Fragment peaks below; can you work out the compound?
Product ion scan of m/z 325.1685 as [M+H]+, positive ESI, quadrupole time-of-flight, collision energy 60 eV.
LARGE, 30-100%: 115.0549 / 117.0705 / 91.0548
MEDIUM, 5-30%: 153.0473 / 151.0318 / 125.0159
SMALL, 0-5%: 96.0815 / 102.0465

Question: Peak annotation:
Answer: 117.0705 C9H9+; 115.0549 C9H7+; 91.0548 C7H7+
Question: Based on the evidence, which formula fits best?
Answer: C17H25ClN2O2
Question: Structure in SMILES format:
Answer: CCc1cccc(Cl)c1CN1CCCC(O)(CC(=O)NC)C1
Question: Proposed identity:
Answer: 2-{1-[(2-chloro-6-ethylphenyl)methyl]-3-hydroxypiperidin-3-yl}-N-methylacetamide
